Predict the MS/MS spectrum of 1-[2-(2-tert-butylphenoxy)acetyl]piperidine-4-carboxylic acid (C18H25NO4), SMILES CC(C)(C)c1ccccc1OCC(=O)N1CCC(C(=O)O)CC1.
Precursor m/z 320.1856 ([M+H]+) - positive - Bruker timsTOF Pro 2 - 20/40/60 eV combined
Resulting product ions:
- above 30% of base peak: 264.1249 [C14H18NO4+]
- 5-30%: 82.0656 [C5H8N+] / 107.0496 [C7H7O+] / 126.0919 [C7H12NO+] / 128.0711 [C6H10NO2+] / 142.0869 [C7H12NO2+] / 320.1868 [C18H26NO4+]
- below 5%: 77.0391 [C6H5+] / 84.0814 [C5H10N+] / 114.0553 [C5H8NO2+] / 130.0868 [C6H12NO2+] / 218.1183 [C13H16NO2+]
Ion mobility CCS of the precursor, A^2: 182.3
